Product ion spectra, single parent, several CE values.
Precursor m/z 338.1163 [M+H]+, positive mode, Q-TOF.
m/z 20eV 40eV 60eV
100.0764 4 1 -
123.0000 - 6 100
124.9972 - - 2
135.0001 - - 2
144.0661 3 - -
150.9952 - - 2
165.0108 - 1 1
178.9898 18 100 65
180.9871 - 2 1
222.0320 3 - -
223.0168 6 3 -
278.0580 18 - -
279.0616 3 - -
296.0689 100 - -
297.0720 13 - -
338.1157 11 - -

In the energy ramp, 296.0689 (C14H15ClNO4+) starts as the base peak and 123.0000 (C7H4Cl+) ends as it.
Formula	C17H20ClNO4
Smiles	CC(C)OCC1CN(C(=O)c2oc3ccccc3c2Cl)CCO1
